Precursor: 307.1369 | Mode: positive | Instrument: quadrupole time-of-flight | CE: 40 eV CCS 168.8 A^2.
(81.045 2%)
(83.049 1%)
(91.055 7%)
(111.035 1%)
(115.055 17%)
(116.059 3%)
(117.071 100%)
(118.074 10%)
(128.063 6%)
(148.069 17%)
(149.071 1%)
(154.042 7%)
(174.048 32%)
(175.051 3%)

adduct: [M+H]+
neutral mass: 306.1292
formula: C15H16F2N4O
precursor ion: C15H17F2N4O+
smiles: O=C(Nc1ccn(CC(F)F)n1)NC1Cc2ccccc2C1
